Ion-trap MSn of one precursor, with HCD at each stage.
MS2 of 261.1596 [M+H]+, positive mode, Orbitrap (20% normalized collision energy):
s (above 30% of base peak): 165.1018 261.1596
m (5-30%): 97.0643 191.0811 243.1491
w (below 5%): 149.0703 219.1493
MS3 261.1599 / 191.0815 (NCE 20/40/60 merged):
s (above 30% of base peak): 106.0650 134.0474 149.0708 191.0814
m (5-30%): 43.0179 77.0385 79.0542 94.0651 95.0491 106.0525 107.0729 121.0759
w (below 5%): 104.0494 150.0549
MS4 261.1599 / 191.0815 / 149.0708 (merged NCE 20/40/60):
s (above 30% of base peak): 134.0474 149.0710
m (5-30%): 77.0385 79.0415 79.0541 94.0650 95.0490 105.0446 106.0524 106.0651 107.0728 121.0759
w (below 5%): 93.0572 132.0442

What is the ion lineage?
C15H21N2O2+, minus C5H10 gives C10H11N2O2+, minus C2H2O gives C8H9N2O+
{"formula": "C15H20N2O2", "smiles": "CC(=O)Nc1cccc(NC(=O)C2CC2(C)C)c1C"}
